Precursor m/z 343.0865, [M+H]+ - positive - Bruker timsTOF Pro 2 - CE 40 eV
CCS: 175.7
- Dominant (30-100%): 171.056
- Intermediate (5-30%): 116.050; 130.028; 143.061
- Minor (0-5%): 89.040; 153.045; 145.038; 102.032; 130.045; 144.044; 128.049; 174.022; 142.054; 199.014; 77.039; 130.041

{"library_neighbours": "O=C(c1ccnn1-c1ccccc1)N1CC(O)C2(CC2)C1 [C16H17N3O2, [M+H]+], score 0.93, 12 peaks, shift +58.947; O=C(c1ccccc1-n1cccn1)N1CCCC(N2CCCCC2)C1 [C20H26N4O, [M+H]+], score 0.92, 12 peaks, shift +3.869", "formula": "C16H14N4O3S", "smiles": "COC(=O)c1sc(NC(=O)c2ccnn2-c2ccccc2)nc1C"}
